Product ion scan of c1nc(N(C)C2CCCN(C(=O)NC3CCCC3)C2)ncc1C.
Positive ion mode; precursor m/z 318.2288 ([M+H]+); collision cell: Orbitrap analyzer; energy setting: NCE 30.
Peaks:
84.080:100[C5H10N+] 124.087:3[C6H10N3+] 195.149:14[C11H19N2O+] 207.160:79[C11H19N4+] 233.140:16[C12H17N4O+] 290.139:3 318.230:14[C17H28N5O+]
